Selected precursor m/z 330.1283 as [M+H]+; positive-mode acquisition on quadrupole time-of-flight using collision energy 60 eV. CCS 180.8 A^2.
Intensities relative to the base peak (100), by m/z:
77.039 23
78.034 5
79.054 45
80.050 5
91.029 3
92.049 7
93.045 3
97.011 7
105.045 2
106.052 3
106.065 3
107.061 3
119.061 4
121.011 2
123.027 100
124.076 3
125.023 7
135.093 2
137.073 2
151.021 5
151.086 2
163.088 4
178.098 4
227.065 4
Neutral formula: C17H19N3O2S
functional_groups: amide, aniline nitrogen, pyridine, morpholine, thiophene
Compound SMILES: O=C(Nc1ccc(N2CCOCC2)cn1)c1sccc1C1CC1
